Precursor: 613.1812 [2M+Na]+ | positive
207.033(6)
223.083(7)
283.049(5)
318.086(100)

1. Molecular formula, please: C11H16F3N3OS
2. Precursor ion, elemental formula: C22H32F6N6NaO2S2+
3. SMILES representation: Cc1cnc(C(C)(C)NCC(=O)NCC(F)(F)F)s1
4. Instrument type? Bruker timsTOF Pro 2
5. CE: 20/40 eV combined
6. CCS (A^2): 227.8
